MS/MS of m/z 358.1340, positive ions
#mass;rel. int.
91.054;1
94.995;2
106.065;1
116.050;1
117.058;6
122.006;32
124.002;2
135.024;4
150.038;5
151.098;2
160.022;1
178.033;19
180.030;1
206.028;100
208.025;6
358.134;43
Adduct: [M+H]+
Formula: C17H19N5O2S
Fragments: 206.028 C10H8NO2S+; 178.033 C9H8NOS+; 122.006 C6H4NS+
Smiles: Cc1nc(C2CCN(C(=O)c3ccc4c(c3)NC(=O)C(C)S4)C2)n[nH]1
Instrument: Bruker timsTOF Pro 2
Collision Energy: stepped 20/40/60 eV
Ccs: 191.3
